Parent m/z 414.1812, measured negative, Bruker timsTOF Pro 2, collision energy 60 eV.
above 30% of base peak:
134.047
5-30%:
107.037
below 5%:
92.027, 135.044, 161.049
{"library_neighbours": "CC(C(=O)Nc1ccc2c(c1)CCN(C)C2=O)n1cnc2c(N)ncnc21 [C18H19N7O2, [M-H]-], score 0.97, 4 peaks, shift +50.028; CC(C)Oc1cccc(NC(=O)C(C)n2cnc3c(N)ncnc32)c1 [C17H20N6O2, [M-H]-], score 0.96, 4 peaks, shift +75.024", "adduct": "[M+Cl]-", "neutral_mass": "379.2121", "formula": "C20H25N7O", "smiles": "N1(Cc2cccc(NC(=O)C(C)n3cnc4c(N)ncnc43)c2)CCCCC1"}
